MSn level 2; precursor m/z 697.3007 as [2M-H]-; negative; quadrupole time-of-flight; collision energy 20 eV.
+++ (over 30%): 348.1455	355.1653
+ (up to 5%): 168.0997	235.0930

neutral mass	349.1525
formula	C18H23NO6
groups	carboxylic acid, amide, methoxy, benzene ring, morpholine
smiles	c1(OC)cc(C(=O)N2CCOCC2C(=O)O)ccc1OC1CCCC1
